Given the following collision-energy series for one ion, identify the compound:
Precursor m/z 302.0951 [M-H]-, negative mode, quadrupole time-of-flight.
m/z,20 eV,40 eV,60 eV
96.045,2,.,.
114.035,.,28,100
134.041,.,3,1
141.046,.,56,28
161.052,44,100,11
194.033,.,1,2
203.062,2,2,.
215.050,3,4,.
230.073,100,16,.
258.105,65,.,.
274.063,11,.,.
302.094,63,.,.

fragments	274.063 C13H9FN3O3-, 258.105 C14H13FN3O-, 161.052 C9H6FN2-, 141.046 C9H5N2-
formula	C15H14FN3O3
smiles	O=C(NC1(C(=O)O)CCC1)c1ccc(-n2cccn2)c(F)c1
name	1-[3-fluoro-4-(1H-pyrazol-1-yl)benzamido]cyclobutane-1-carboxylic acid
